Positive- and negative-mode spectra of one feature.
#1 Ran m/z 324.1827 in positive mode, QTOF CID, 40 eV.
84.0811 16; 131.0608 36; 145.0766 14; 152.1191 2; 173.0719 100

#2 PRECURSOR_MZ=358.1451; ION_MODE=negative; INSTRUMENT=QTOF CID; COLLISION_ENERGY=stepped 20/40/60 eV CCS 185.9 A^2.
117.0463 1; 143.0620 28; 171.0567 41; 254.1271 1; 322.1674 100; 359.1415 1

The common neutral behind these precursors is 323.1754 from 324.1827 as [M+H]+, 323.1757 from 358.1451 as [M+Cl]-.
1. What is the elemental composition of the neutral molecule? C18H21N5O
2. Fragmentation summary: from the [M+H]+ precursor, 173.0719 C10H9N2O+; 145.0766 C9H9N2+; 131.0608 C8H7N2+; 84.0811 C5H10N+
3. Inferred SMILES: O=C(CCc1nc2ccccc2[nH]1)N1CCCC(n2cccn2)C1
